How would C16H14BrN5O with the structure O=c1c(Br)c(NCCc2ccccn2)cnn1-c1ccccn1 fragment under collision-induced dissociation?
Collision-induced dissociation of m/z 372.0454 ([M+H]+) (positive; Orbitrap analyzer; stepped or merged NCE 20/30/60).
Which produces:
78.034 10 C5H4N+
94.052 5
95.060 7
96.044 68
104.049 6 C7H6N+
105.045 5
106.065 72 C7H8N+
121.040 100
145.076 7
157.947 6
172.087 28
187.062 4 C9H7N4O+
196.087 5
198.066 16 C11H8N3O+
199.061 17 C10H7N4O+
252.013 12
264.124 15 C15H14N5+
278.988 18 C10H8BrN4O+
292.120 23 C16H14N5O+
372.045 53 C16H15BrN5O+
